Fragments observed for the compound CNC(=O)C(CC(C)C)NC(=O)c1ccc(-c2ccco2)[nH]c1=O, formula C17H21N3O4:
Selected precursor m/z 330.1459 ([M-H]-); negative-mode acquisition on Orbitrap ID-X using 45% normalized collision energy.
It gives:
41.9982: 8 CNO-
112.0276: 16 C4H4N2O2-
130.0871: 100
131.0377: 5 C8H5NO-
132.0453: 26 C8H6NO-
143.1189: 7 C7H15N2O-
158.0607: 5
160.0402: 25 C9H6NO2-
169.0406: 20 C10H5N2O-
169.0980: 10 C8H13N2O2-
173.0481: 6
185.0355: 8 C10H5N2O2-
198.0433: 56 C11H6N2O2-
217.0617: 18 C11H9N2O3-
228.1029: 23
229.0618: 5 C12H9N2O3-
255.0649: 7
255.1143: 5 C15H15N2O2-
312.1364: 4 C17H18N3O3-
330.1464: 5 C17H20N3O4-
